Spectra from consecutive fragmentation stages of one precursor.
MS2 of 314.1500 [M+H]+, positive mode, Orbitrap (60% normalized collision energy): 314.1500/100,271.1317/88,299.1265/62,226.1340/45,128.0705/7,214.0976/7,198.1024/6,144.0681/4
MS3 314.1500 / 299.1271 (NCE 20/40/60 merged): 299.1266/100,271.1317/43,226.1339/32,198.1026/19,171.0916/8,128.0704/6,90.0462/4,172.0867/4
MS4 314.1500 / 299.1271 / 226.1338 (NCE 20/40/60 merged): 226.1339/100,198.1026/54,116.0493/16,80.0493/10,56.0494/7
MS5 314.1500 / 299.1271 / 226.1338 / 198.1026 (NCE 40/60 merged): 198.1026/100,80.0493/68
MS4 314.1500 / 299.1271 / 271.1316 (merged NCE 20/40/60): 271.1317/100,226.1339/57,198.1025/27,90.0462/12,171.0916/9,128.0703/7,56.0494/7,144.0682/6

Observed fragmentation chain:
C17H20N3O3+, minus CH3 gives C16H17N3O3+, minus C2HO3 gives C14H16N3+, minus C2H4 gives C12H12N3+
C17H20N3O3+, minus CH3 gives C16H17N3O3+, minus CO gives C15H17N3O2+
What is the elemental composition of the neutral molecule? C17H19N3O3. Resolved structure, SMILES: COc1ccc(-c2cc(N3CCCC(C(=O)O)C3)ncn2)cc1.
